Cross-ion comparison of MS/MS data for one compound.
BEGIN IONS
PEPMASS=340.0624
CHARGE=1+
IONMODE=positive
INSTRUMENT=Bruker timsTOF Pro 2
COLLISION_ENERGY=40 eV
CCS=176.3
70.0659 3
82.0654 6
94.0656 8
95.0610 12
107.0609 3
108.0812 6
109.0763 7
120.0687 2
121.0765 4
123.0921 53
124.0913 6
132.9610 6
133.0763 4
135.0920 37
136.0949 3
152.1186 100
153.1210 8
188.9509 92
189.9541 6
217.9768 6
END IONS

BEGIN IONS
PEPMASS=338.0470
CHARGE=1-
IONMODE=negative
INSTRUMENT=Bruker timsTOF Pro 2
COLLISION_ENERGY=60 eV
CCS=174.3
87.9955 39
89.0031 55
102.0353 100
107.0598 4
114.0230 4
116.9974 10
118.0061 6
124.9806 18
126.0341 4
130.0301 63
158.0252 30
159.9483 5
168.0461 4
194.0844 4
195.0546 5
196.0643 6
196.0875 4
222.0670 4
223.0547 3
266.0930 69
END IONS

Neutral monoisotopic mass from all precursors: 339.0551 from 340.0624 as [M+H]+; 339.0543 from 338.0470 as [M-H]-.
Candidate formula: C15H15Cl2N3O2
Note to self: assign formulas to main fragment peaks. from the [M+H]+ precursor, 188.9509 C7H3Cl2O2+; 152.1186 C8H14N3+; 135.0920 C8H11N2+; 123.0921 C7H11N2+; 95.0610 C5H7N2+
Name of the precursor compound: 3,5-dichloro-2-[3-(1-methyl-1H-pyrazol-4-yl)pyrrolidine-1-carbonyl]phenol
Structure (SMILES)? c1(Cl)cc(O)c(C(=O)N2CCC(c3cnn(C)c3)C2)c(Cl)c1
